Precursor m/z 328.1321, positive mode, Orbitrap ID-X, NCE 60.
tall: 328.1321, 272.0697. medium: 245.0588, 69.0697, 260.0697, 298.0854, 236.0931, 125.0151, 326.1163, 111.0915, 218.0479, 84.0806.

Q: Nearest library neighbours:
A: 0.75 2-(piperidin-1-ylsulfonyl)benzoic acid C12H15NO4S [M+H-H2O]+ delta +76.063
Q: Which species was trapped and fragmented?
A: [M+H]+
Q: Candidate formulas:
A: C17H18ClN5 (-0.8 ppm), C15H14FN7O (+1.3 ppm), C22H17NO2 (-3.4 ppm), C20H16F3N (+4.1 ppm), C13H24F2NO2PS (+4.5 ppm); 25 CHNOPSFCl formulas within 5 ppm
Q: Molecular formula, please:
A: C17H18ClN5
Q: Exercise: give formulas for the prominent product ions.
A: 298.0854 C15H13ClN5+; 272.0697 C13H11ClN5+; 260.0697 C12H11ClN5+; 245.0588 C12H10ClN4+; 69.0697 C5H9+
Q: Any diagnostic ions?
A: 125.0151 = chlorobenzyl, 84.0806 = tetrahydropyridinium (piperidine type)
Q: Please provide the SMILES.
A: Cc1cc(Cl)ccc1-n1ncc2c(N3CCCCC3)ncnc21
